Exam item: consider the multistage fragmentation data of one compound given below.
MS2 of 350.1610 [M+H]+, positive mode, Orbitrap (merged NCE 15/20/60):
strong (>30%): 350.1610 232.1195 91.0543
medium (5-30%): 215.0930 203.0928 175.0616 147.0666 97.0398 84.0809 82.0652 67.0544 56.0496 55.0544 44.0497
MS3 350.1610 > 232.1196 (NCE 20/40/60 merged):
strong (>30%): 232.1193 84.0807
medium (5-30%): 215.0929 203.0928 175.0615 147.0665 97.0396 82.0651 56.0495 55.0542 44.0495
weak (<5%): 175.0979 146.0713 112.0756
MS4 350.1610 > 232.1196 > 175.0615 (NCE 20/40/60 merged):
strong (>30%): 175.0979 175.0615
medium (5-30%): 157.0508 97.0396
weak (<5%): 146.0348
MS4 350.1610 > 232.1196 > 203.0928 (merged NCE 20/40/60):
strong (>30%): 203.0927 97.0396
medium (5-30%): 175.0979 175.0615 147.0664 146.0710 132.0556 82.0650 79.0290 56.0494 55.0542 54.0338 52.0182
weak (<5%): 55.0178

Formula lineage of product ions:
C19H20N5O2+ -(C8H6O)-> C11H14N5O+ -(C3H7N)-> C8H7N4O+
C19H20N5O2+ -(C8H6O)-> C11H14N5O+ -(CH3N)-> C10H11N4O+
Predicted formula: C19H19N5O2
Annotation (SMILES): O=C(Cc1ccccc1)N1CCCC(c2nc(-c3cnccn3)no2)C1
